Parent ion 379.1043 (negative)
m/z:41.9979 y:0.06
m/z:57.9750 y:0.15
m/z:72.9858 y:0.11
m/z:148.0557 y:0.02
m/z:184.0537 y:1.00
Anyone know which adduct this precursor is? [M-H]-. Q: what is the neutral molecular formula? C17H18F2N4O2S. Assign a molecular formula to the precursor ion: C17H17F2N4O2S-. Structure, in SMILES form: O=C(Nc1nnc(C2CCOCC2)s1)NC1CC1c1c(F)cccc1F. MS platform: Orbitrap ID-X. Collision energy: NCE 30.
